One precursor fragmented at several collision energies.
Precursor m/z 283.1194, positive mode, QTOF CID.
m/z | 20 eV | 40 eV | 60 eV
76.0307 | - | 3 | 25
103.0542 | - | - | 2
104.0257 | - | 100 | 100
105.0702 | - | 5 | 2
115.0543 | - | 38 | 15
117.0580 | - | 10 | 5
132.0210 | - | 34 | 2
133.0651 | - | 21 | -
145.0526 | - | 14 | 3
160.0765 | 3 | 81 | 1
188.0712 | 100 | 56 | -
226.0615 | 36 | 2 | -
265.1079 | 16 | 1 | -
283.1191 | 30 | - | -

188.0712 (C11H10NO2+) is most intense at low collision energy but is overtaken by 104.0257 (C5H2N3+) at high collision energy.
1. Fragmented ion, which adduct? [M+H]+
2. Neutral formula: C15H14N4O2
3. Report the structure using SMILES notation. O=C(Nc1cnccn1)c1ccc(C(=O)NC2CC2)cc1
